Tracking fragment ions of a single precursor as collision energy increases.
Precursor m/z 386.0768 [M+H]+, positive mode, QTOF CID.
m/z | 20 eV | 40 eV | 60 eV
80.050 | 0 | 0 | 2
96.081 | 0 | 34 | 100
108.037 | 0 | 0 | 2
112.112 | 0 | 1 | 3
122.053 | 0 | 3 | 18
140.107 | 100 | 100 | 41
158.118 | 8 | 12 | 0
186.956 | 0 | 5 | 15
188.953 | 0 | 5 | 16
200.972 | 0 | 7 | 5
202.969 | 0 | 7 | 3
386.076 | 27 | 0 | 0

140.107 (C8H14NO+) rules the low-energy spectrum, and 96.081 (C6H10N+) rules the high-energy one.
Give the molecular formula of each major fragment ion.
186.956 C7H5BrF+, 158.118 C8H16NO2+, 140.107 C8H14NO+, 122.053 C8H7F+, 96.081 C6H10N+
Formula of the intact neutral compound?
C17H21BrFNO3
Identify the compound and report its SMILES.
c1cc(Br)cc(F)c1CCC(=O)N1CCCC(CCC(=O)O)C1
